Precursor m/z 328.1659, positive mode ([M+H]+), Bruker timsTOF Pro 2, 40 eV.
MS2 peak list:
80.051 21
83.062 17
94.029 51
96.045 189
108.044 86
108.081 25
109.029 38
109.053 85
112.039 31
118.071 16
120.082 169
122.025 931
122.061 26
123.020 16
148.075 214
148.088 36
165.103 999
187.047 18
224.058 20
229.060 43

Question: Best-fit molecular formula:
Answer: C18H21N3O3
Question: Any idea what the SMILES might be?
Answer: CC(C)Oc1cc(CN(C(=O)c2cccnc2O)C2CC2)ccn1
